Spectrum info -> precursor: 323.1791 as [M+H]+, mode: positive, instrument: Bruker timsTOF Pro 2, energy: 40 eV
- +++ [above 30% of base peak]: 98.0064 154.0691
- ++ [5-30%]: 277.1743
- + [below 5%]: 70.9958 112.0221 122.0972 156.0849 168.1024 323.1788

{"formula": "C17H26N2O2S", "neutral_losses": "CH2O2 (formic acid (or H2O + CO)) to 277.1743", "groups": "carboxylic acid, tertiary amine, pyrrolidine, thiazole", "name": "1-[(2-tert-butyl-1,3-thiazol-4-yl)methyl]-octahydro-1H-indole-2-carboxylic acid", "smiles": "CC(C)(C)c1nc(CN2C(C(=O)O)CC3CCCCC32)cs1"}
